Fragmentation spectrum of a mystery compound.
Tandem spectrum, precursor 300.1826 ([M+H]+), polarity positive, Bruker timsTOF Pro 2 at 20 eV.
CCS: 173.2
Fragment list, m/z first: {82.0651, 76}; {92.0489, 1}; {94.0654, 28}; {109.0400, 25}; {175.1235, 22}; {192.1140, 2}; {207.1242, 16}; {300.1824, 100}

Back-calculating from [M+H]+, 300.1826 - 1.0073 yields a neutral mass of 299.1753 Da.
Only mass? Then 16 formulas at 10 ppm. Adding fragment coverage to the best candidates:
C13H22FN5O2 -1.4 ppm, 100%
C16H21N5O +2.4 ppm, 100%
C14H26N3O2P -3.1 ppm, 100%
Parsimony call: C16H21N5O (+2.4 ppm, RDBE 9) beats C13H22FN5O2, which covers the fragments equally but needs more heteroatom kinds.
Reading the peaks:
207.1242 C10H15N4O+, loss of C6H7N
175.1235 C11H15N2+, loss of C5H7N3O
109.0400 C5H5N2O+, loss of C11H17N3
94.0654 C6H8N+, loss of C10H14N4O
82.0651 C5H8N+, loss of C11H14N4O
Candidate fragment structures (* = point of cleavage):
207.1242 *N1CCC(NC(=O)c2cnn(C)c2)CC1
175.1235 *C1CCN(Cc2cccnc2)CC1
109.0400 *C(=O)c1cnn(C)c1
94.0654 *Cc1cccnc1
It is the C16H21N5O compound drawn as N1(Cc2cccnc2)CCC(NC(=O)c2cnn(C)c2)CC1.
